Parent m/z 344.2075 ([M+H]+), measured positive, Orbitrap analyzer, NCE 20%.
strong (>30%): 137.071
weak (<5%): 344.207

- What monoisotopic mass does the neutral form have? 343.2008
- Candidate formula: C18H25N5O2
- Write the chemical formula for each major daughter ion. 137.071 C7H9N2O+
- Which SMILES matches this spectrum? CCc1nn(C)cc1C(=O)N1CCC2CCC21c1nnc(C(C)C)o1
